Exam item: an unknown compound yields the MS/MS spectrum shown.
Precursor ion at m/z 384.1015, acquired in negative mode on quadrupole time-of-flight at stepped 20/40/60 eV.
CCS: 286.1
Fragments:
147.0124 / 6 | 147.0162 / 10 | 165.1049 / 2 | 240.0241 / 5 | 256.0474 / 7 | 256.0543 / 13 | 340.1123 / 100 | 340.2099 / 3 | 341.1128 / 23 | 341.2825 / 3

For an [M-H]- ion, the uncharged species has mass 384.1015 + 1.0073 = 385.1088 Da.
Of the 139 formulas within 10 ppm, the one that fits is C19H19N3O4S (-2.2 ppm, RDBE 12).
What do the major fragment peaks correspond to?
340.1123 C18H18N3O2S-, loss of carbon dioxide (CO2)
256.0543 C13H10N3OS-, loss of C6H8O3
240.0241 C12H6N3OS-, loss of C7H12O3
147.0162 C8H5NS-, loss of C11H13N2O4
Bond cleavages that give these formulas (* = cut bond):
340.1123 *c1cc2cc(NC(=O)c3cnn(C4CCOCC4)c3C)ccc2s1
256.0543 *c1cc2cc(NC(=O)c3cnn(*)c3C)ccc2s1
147.0162 *Nc1ccc2sc(*)cc2c1
Formula C19H19N3O4S - structure Cc1c(C(=O)Nc2ccc3sc(C(=O)O)cc3c2)cnn1C1CCOCC1.
